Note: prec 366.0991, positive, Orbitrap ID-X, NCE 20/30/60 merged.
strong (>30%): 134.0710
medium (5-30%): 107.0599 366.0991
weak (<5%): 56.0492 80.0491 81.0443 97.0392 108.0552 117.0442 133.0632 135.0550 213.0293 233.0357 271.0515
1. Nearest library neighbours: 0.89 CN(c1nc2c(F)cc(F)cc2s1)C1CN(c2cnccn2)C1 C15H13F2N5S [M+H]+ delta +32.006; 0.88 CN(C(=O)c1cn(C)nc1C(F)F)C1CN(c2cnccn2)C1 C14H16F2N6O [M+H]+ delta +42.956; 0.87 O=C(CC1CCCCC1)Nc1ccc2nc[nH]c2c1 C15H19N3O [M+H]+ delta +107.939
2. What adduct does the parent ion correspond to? [M+H]+
3. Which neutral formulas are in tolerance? C10H22ClFN3O6P (-0.1 ppm), C16H14F3N5S (-1.0 ppm), C14H21Cl2N3O4 (+2.5 ppm), C11H18ClFN7O2P (-3.8 ppm), C9H21ClFN5O5S (-4.9 ppm); 58 CHNOPSFCl formulas within 5 ppm
4. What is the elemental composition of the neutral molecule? C16H14F3N5S
5. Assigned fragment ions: 134.0710 C7H8N3+, 107.0599 C6H7N2+
6. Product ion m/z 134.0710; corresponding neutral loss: C9H7F3N2S
7. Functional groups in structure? benzene ring, thiazole, trifluoromethyl
8. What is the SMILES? CN(c1nc2c(C(F)(F)F)cccc2s1)C1CN(c2cnccn2)C1
